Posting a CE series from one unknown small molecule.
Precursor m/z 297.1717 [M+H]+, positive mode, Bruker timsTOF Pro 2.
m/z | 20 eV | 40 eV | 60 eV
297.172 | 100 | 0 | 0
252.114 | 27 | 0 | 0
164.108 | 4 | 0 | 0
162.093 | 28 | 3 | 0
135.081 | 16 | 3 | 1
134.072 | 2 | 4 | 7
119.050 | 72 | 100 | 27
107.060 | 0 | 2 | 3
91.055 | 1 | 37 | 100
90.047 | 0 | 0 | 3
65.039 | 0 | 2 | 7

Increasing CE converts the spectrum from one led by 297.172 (C17H21N4O+) to one led by 91.055 (C7H7+).
1. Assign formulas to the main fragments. 252.114 C15H14N3O+, 162.093 C10H12NO+, 119.050 C8H7O+, 91.055 C7H7+
2. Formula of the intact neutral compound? C17H20N4O
3. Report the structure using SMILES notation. CN(C)C(=O)c1cccc(CN2CCc3cncnc3C2)c1
4. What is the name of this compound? N,N-dimethyl-3-({5H,6H,7H,8H-pyrido[3,4-d]pyrimidin-7-yl}methyl)benzamide
